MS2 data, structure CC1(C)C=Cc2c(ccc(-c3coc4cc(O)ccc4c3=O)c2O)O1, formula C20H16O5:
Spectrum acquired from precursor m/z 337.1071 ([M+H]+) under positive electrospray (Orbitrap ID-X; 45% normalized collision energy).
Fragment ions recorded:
{"peaks": [[81.0698, 21], [109.0648, 25], [137.0233, 56], [267.0655, 31, "C16H11O4+"], [283.0605, 53], [295.0604, 100, "C17H11O5+"], [319.0968, 24, "C20H15O4+"], [337.1071, 75, "C20H17O5+"]]}
